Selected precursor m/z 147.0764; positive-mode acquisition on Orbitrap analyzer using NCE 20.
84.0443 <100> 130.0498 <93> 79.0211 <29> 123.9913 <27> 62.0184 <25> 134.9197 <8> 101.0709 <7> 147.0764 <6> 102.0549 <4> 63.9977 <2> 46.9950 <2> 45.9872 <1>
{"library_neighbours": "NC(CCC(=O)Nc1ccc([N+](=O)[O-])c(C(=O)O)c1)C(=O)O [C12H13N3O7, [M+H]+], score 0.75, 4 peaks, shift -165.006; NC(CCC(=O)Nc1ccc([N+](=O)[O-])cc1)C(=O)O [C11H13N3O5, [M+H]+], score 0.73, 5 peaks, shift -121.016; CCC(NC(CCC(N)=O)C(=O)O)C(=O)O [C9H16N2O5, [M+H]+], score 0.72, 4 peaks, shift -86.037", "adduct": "[M+H]+", "neutral_mass": "146.0691", "candidate_formulas": "C5H10N2O3 (-0.1 ppm)", "formula": "C5H10N2O3", "fragments": "130.0498 C5H8NO3+; 101.0709 C4H9N2O+; 84.0443 C4H6NO+", "rdbe": "2", "np_class": "Amino acids and Peptides; Small peptides; Aminoacids", "smiles": "NC(=O)CCC(N)C(=O)O", "name": "glutamine", "reported_from": "Caenorhabditis elegans, Homo sapiens, Solanum lycopersicum, Rheum rhabarbarum, among others"}
